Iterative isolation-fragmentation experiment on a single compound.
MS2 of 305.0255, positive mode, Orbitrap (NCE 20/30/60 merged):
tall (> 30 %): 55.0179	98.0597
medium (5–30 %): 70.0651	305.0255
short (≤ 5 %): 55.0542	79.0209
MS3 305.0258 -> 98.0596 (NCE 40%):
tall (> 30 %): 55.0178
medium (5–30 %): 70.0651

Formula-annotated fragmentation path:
C12H12Cl2FN2O2+ -(C7H4Cl2FNO)-> C5H8NO+
Adduct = [M+H]+
Formula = C12H11Cl2FN2O2
Smiles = O=C1CCCC(C(=O)Nc2cc(Cl)c(F)c(Cl)c2)N1
